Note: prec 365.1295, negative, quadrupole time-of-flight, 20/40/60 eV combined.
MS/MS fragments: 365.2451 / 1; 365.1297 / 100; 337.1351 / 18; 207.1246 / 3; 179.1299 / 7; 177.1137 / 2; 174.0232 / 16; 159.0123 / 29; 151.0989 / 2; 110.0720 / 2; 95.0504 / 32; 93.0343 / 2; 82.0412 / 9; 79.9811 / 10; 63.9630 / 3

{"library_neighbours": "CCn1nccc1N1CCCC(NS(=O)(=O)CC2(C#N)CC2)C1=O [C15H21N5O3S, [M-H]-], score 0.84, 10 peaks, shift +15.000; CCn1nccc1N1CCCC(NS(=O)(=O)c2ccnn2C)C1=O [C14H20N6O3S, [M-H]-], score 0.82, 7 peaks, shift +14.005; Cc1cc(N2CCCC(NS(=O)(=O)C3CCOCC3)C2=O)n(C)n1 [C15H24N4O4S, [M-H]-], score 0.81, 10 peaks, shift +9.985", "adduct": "[M-H]-", "formula": "C16H22N4O4S", "neutral_losses": "CO (carbon monoxide) to 337.1351", "name": "N-[1-(1-ethyl-1H-pyrazol-5-yl)-2-oxopiperidin-3-yl]-2,5-dimethylfuran-3-sulfonamide", "smiles": "CCn1nccc1N1CCCC(NS(=O)(=O)c2cc(C)oc2C)C1=O"}
